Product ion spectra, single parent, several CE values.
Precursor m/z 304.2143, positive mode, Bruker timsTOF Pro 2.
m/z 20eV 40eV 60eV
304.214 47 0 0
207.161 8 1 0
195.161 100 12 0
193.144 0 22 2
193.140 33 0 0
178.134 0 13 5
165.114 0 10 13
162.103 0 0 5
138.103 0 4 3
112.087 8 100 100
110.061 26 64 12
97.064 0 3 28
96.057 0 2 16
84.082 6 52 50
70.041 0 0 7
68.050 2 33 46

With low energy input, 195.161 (C10H19N4+) is the prominent product ion; with high energy input, 112.087 (C5H10N3+) is.
{"adduct": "[M+H]+", "fragments": "195.161 C10H19N4+, 193.144 C10H17N4+, 178.134 C10H16N3+, 165.114 C8H13N4+, 112.087 C5H10N3+, 110.061 C6H8NO+, 96.057 C4H6N3+, 84.082 C5H10N+", "formula": "C16H25N5O", "smiles": "Cc1noc(C)c1CN1CCCCC1c1n[nH]c(C(C)C)n1", "name": "1-[(3,5-dimethyl-1,2-oxazol-4-yl)methyl]-2-[5-(propan-2-yl)-1H-1,2,4-triazol-3-yl]piperidine"}
